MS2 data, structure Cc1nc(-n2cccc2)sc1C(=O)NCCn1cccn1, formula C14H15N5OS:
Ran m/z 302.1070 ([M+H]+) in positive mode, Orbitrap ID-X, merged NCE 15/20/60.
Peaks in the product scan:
62.018[10%]
67.054[13%]
70.995[21%]
95.013[24%]
119.060[18%]
122.006[43%]
137.042[30%]
138.066[15%] "C6H8N3O+"
150.050[8%]
163.032[61%] "C8H7N2S+"
165.048[16%] "C8H9N2S+"
191.027[92%] "C9H7N2OS+"
191.089[100%]
234.070[81%] "C11H12N3OS+"
302.107[34%] "C14H16N5OS+"
